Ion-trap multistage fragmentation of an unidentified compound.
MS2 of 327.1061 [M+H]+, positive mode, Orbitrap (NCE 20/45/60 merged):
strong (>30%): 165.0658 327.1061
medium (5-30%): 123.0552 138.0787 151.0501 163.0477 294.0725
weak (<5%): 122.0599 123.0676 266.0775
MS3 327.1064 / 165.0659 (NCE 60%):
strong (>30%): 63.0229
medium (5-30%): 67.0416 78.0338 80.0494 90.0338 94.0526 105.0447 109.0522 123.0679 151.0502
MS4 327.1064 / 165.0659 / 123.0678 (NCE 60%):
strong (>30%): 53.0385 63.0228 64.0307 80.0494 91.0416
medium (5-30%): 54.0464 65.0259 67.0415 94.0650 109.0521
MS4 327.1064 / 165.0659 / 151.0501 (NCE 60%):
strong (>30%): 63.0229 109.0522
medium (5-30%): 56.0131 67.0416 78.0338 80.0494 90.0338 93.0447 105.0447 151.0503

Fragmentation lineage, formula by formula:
C14H14F3N4O2+, minus C6H5F3N2 gives C8H9N2O2+, minus CNO gives C7H9NO+
C14H14F3N4O2+, minus C6H5F3N2 gives C8H9N2O2+, minus CH2 gives C7H7N2O2+
Q: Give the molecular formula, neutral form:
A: C14H13F3N4O2
Q: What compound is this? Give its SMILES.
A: c1(C(=O)NCc2ccnc(OC)c2)cc(C(F)(F)F)nc(C)n1
Q: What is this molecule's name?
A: N-[(2-Methoxypyridin-4-yl)methyl]-2-methyl-6-(trifluoromethyl)pyrimidine-4-carboxamide
